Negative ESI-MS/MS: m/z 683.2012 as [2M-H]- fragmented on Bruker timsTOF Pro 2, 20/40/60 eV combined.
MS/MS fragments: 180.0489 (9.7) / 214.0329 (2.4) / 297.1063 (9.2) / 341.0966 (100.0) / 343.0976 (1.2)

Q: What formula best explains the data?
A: C18H18N2O3S
Q: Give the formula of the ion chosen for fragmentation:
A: C36H35N4O6S2-
Q: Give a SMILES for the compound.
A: Cc1ccc(-c2nc(CC(=O)N3CC4C(C3)C4C(=O)O)cs2)cc1
